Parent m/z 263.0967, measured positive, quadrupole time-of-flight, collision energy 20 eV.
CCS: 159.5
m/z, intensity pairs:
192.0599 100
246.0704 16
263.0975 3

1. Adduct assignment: [M+H]+
2. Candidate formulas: C12H20ClO2P (+1.8 ppm), C12H14N4OS (+2.3 ppm), C11H16ClFN2O2 (+3.8 ppm); 23 CHNOPSFCl formulas within 10 ppm
3. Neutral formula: C12H14N4OS
4. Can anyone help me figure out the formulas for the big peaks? 246.0704 C12H12N3OS+, 192.0599 C9H10N3S+
5. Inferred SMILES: Cc1ccc(-c2nnc(SCCC(N)=O)[nH]2)cc1
